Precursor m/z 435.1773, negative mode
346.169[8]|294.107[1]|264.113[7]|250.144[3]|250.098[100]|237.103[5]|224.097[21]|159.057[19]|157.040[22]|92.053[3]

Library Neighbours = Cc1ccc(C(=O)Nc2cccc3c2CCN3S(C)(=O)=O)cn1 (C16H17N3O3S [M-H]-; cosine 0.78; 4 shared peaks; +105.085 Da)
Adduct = [M+HCOO]-
Formula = C21H22N6O2
Precursor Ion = C22H23N6O4-
Groups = amide, aniline nitrogen, urea, benzene ring, imidazole
Smiles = Cn1ccnc1CNc1ccc(C(=O)Nc2ccc3c(c2)N(C(N)=O)CC3)cc1
Instrument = Bruker timsTOF Pro 2
Collision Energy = 60 eV
Ccs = 290.3
